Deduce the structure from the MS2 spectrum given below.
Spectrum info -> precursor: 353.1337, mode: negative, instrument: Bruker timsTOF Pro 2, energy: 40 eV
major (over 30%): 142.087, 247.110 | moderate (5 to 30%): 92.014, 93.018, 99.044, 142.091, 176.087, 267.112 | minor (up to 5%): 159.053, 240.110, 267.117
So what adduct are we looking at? [M+HCOO]-
Q: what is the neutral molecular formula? C13H19F3N2O3
Connectivity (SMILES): COCC1(C(=O)N2CC(C(N)=O)C(C(F)(F)F)C2)CCC1
